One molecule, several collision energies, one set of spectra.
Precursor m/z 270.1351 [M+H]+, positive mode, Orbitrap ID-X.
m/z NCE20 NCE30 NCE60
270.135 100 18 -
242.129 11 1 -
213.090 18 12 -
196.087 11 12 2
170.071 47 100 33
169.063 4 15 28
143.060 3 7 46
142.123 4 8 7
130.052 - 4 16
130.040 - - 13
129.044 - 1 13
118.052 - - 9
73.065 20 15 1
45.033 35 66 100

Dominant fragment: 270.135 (C14H16N5O+) at low energy, 45.033 (C2H5O+) at high energy.
Give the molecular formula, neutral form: C14H15N5O
Structural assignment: n1nc(-c2cnc3ccccc3n2)cn1CCOCC
